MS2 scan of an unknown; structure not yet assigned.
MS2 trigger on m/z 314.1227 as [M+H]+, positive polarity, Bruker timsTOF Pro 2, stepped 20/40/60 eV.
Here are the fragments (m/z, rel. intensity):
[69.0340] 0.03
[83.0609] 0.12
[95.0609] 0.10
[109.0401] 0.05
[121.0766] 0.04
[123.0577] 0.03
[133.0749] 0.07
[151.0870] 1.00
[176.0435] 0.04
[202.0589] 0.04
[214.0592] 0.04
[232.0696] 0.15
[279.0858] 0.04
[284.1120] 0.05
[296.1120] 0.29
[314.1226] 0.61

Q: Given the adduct [M+H]+, what is the neutral mass? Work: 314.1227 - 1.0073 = 313.1154 Da.
Of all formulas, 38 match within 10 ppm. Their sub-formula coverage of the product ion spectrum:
C15H18ClF2N3 -1.0 ppm, 59%
C13H14F3N5O +1.2 ppm, 79%
C11H19F3N3O2P -4.1 ppm, 58%
C9H21FN5O2PS +5.3 ppm, 62%
Chosen: C13H14F3N5O. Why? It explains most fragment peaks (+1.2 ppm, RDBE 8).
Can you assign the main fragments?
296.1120 C13H13F3N5+, loss of water (H2O)
284.1120 C12H13F3N5+, loss of formaldehyde (CH2O)
232.0696 C9H9F3N3O+, loss of C4H6N2
214.0592 C9H7F3N3+, loss of C4H8N2O
151.0870 C8H11N2O+, loss of C5H4F3N3
133.0749 C8H9N2+, loss of C5H6F3N3O
109.0401 C5H5N2O+, loss of C8H10F3N3
95.0609 C5H7N2+, loss of C8H8F3N3O
83.0609 C4H7N2+, loss of C9H8F3N3O
Substructure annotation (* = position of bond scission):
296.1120 *CCC(Nc1ccc(C(F)(F)F)nn1)C(*)c1ccnn1C
284.1120 *CC(Nc1ccc(C(F)(F)F)nn1)C(*)c1ccnn1C
232.0696 *C1OCCC1Nc1ccc(C(F)(F)F)nn1
151.0870 *C1CCOC1c1ccnn1C
Assigned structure Cn1nccc1C1OCCC1Nc1ccc(C(F)(F)F)nn1; molecular formula C13H14F3N5O.
